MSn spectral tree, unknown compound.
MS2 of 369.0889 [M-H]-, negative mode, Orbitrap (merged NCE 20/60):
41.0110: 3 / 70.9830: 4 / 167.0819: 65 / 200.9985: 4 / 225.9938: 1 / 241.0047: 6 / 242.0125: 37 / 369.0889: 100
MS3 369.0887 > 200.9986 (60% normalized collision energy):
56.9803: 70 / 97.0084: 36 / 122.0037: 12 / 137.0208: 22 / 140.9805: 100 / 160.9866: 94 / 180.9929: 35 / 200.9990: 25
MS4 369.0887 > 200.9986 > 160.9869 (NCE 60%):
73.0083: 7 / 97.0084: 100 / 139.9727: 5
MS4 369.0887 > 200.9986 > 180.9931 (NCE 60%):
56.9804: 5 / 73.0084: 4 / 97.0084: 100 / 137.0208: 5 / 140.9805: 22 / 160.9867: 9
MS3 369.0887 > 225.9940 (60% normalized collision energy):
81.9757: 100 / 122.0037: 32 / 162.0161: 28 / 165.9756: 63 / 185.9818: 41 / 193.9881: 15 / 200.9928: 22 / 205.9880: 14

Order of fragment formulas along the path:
C17H16F3N2O2S- -(C7H13NO2)-> C10H3F3NS-
1. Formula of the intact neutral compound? C17H17F3N2O2S
2. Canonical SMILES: CC1(C(=O)Nc2nc(-c3cccc(C(F)(F)F)c3)cs2)CCOCC1
